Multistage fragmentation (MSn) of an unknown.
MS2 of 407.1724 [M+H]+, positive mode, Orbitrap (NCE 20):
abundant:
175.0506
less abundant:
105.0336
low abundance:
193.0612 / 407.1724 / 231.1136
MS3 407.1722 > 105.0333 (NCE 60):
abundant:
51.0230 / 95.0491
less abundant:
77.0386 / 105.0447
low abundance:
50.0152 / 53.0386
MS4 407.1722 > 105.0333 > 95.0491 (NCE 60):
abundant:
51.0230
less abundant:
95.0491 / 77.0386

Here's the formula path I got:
C22H23N4O4+ -(C15H18N4O3)-> C7H5O+
Formula: C22H22N4O4
Smiles: O=C(C(=O)N1CCN(C(=O)c2ccccc2)CC1C)c1c[nH]c2nccc(OC)c12
